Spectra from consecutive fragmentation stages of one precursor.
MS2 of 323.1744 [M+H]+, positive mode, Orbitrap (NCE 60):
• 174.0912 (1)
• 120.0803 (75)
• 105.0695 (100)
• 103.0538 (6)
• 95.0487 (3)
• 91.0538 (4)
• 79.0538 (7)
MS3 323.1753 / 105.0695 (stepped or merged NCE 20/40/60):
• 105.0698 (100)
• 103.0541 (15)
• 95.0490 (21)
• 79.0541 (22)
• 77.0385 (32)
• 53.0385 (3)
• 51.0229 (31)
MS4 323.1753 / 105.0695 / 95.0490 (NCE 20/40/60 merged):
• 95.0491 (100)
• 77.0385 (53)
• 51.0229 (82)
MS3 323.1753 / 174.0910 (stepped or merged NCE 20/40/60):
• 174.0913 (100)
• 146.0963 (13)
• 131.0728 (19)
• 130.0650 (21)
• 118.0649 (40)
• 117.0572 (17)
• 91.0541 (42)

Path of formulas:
C20H23N2O2+, minus C12H14N2O2 gives C8H9+
C20H23N2O2+, minus C9H11NO gives C11H12NO+
1. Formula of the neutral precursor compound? C20H22N2O2
2. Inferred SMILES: Cc1ccc(N2CC(C(=O)NC(C)c3ccccc3)CC2=O)cc1
3. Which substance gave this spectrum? 1-(4-methylphenyl)-5-oxo-N-(1-phenylethyl)pyrrolidine-3-carboxamide
